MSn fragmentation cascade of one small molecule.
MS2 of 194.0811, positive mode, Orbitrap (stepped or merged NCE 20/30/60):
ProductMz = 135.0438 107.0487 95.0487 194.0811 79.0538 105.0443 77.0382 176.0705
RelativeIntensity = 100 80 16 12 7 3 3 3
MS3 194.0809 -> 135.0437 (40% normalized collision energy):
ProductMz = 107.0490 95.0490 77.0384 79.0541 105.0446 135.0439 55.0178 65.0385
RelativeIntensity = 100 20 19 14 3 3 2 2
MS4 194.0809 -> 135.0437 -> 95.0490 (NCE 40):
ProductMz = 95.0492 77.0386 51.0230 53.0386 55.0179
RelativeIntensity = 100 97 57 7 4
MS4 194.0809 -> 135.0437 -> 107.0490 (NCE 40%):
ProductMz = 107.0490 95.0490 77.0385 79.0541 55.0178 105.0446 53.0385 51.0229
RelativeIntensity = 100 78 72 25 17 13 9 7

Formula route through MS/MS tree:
C10H12NO3+ -(C2H5NO)-> C8H7O2+ -(C2O)-> C6H7O+
C10H12NO3+ -(C2H5NO)-> C8H7O2+ -(CO)-> C7H7O+
ADDUCT	[M+H]+
FORMULA	C10H11NO3
SMILES	CC(=O)NCc1ccc(C(=O)O)cc1
NAME	4-(acetamidomethyl)benzoic acid
